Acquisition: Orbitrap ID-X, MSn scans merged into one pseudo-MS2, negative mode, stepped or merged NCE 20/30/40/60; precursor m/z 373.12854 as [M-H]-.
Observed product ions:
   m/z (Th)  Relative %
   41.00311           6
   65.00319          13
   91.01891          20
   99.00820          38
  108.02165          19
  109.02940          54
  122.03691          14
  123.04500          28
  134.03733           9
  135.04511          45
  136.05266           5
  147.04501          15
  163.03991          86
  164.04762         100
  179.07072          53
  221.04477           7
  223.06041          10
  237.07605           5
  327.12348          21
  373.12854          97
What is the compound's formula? C20H22O7
Structural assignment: COc1cc(CC2COC(=O)C2(O)Cc2ccc(O)c(OC)c2)ccc1O
